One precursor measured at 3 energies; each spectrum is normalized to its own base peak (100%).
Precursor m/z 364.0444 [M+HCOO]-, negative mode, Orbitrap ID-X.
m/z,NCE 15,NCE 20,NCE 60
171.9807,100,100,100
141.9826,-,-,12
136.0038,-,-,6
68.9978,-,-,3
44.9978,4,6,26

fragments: 171.9807 C6H3ClNO3-; 141.9826 C6H3ClO2-; 44.9978 CHO2-
formula: C12H14ClNO7
smiles: c1cc([N+](=O)[O-])cc(Cl)c1OC1OC(C)C(O)C(O)C1O
